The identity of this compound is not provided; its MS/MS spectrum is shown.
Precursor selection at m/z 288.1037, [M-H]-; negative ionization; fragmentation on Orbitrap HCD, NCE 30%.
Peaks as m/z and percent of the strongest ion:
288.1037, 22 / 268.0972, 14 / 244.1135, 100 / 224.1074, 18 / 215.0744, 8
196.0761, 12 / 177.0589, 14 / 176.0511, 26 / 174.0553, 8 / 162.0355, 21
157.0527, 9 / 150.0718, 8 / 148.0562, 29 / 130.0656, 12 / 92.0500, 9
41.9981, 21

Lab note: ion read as [M-H]-, so M = 288.1037 + 1.0073 = 289.1110 Da.
Accurate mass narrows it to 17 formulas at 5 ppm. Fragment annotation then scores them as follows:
C16H16FNO3 -1.5 ppm, 100%
C7H18F2N5O3P -1.9 ppm, 94%
C10H17FN5O2P +2.0 ppm, 63%
C8H18ClF2N5O2 -2.5 ppm, 87%
C9H22ClFN3O2P -4.3 ppm, 59%
Formula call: C16H16FNO3 | -1.5 ppm | RDBE 9
My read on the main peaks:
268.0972 C16H14NO3-, loss of hydrogen fluoride (FH)
244.1135 C15H15FNO-, loss of carbon dioxide (CO2)
224.1074 C15H14NO-, loss of CHFO2
196.0761 C13H10NO-, loss of C3H5FO2
157.0527 C10H7NO-, loss of C6H8FO2
148.0562 C9H7FN-, loss of C7H8O3
130.0656 C9H8N-, loss of C7H7FO3
92.0500 C6H6N-, loss of C10H9FO3
41.9981 CNO-, loss of C15H15FO2; cyanate
Structural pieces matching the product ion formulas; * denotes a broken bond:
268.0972 *c1ccc(C(=O)O)c2c1CCN(C(=O)C1CC=CC1)C2
244.1135 *c1ccc(F)c2c1CN(C(=O)C1CC=CC1)CC2
224.1074 *c1ccc(*)c2c1CCN(C(=O)C1CC=CC1)C2
148.0562 *c1ccc(F)c2c1CN(*)CC2
Final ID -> O=C(O)c1ccc(F)c2c1CN(C(=O)C1CC=CC1)CC2 | C16H16FNO3
